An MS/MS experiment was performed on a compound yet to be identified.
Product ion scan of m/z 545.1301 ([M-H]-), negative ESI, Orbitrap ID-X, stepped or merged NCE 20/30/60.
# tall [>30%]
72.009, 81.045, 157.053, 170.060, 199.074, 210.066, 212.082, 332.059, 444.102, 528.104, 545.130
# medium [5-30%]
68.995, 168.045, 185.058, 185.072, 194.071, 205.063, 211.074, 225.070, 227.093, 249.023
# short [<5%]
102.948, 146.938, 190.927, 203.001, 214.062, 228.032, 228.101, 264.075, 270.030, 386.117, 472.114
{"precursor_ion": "C25H21ClF3N6O3-", "fragments": "528.104 C25H18ClF3N5O3-, 227.093 C12H11N4O-, 212.082 C12H10N3O-, 210.066 C12H8N3O-, 185.072 C11H9N2O-, 81.045 C4H5N2-, 72.009 C2H2NO2-, 68.995 CF3-", "neutral_losses": "H3N (ammonia) to 528.104", "formula": "C25H22ClF3N6O3", "rdbe": "16", "class": "Carboxylic acids and derivatives / Amino acids, peptides, and analogues", "name": "Telotristat", "smiles": "Cc1ccn(-c2cc(Cl)ccc2C(Oc2cc(-c3ccc(CC(N)C(=O)O)cc3)nc(N)n2)C(F)(F)F)n1"}
